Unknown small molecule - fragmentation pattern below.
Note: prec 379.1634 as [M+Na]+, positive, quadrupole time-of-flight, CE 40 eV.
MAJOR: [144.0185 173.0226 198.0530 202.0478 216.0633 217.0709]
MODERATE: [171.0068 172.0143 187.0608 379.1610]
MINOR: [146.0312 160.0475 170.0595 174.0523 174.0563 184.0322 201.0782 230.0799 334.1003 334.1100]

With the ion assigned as [M+Na]+, the free molecule has mass 379.1634 - 22.9892 = 356.1742.
10 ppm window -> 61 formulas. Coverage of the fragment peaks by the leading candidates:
C17H25FN2O5 -1.6 ppm, 98%
C20H24N2O4 +1.6 ppm, 98%
C14H25N6O3P +4.5 ppm, 97%
C18H21FN6O -5.4 ppm, 99%
Tie-break: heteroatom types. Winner C20H24N2O4 (+1.6 ppm, RDBE 10); runner-up C18H21FN6O needs more element kinds.
Which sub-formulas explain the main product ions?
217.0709 C10H12NNaO3+, loss of C10H12NO
216.0633 C10H11NNaO3+, loss of C10H13NO
202.0478 C9H9NNaO3+, loss of C11H15NO
198.0530 C10H9NNaO2+, loss of C10H15NO2
173.0226 C10H5O3+, loss of C10H19N2NaO
Fragmentation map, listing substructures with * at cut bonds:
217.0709 *Oc1c(OC)cccc1C(=O)N(C)C
216.0633 *Oc1c(OC)cccc1C(=O)N(C)C
198.0530 *COc1c(*)cccc1C(=O)N(C)C
Conclusion: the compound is COc1cccc(C(=O)N(C)C)c1OCC(=O)Nc1cccc(C)c1C, formula C20H24N2O4.
